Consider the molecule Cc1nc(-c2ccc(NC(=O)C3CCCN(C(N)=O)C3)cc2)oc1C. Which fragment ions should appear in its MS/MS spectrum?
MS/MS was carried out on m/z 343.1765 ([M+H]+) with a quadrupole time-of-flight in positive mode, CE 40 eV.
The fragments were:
strong (>30%): 84.0809 [C5H10N+] 112.0763 [C6H10NO+] 187.0873 [C11H11N2O+] 189.1031 [C11H13N2O+] 215.0822 [C12H11N2O2+]
medium (5-30%): 94.0657 [C6H8N+] 127.0871 [C6H11N2O+] 201.1028 [C12H13N2O+] 227.0818 [C13H11N2O2+] 241.0979 [C14H13N2O2+] 283.1432 [C17H19N2O2+] 326.1502 [C18H20N3O3+]
Collision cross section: 188.5
